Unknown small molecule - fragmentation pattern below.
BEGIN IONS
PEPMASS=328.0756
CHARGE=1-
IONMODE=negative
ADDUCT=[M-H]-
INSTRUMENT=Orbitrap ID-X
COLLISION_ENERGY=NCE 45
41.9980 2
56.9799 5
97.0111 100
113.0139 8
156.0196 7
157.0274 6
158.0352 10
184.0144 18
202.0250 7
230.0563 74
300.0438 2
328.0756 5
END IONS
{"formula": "C16H15N3O3S", "smiles": "O=C(Nc1ccn2ncc(C(=O)OCC)c2c1)c1cc(C)cs1"}
